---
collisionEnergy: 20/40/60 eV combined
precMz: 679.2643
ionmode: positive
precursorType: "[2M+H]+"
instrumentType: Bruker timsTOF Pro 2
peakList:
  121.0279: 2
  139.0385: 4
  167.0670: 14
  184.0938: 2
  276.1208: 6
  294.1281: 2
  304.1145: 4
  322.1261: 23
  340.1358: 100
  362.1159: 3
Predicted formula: C17H19F2NO4. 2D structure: O=C(C1=CC(O)C(O)C(O)C1)N1CC(Cc2ccc(F)c(F)c2)C1.
